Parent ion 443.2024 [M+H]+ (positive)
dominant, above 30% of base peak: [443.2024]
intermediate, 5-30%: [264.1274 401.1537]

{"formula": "C22H27FN6OS", "precursor_ion": "C22H28FN6OS+", "fragments": "264.1274 C12H18N5S+", "groups": "amide; thioether; benzene ring; pyrrolidine; pyrazole; pyrimidine; aryl fluoride", "smiles": "CC(C)Sc1nc(N2CCCC2)c2cnn(CCNC(=O)Cc3ccc(F)cc3)c2n1", "instrument": "Orbitrap ID-X", "collision_energy": "20% (normalized)"}
